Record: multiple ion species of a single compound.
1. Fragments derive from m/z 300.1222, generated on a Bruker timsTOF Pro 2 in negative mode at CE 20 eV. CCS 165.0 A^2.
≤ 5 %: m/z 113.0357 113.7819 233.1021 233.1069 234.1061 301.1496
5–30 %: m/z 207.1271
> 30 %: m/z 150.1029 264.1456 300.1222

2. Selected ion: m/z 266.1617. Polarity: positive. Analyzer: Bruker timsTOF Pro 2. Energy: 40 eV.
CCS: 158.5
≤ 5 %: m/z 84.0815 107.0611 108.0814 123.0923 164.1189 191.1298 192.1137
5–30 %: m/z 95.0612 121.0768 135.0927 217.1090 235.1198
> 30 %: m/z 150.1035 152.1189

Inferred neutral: 265.1528 from 300.1222 as [M+Cl]-, 265.1544 from 266.1617 as [M+H]+
FORMULA: C12H19N5O2
FRAGMENTS: from the [M+H]+ precursor, 235.1198 C11H15N4O2+; 152.1189 C8H14N3+; 150.1035 C8H12N3+; 135.0927 C8H11N2+; 121.0768 C7H9N2+
SMILES: CNC(=O)NCC(=O)N1CCC(c2cnc[nH]2)CC1
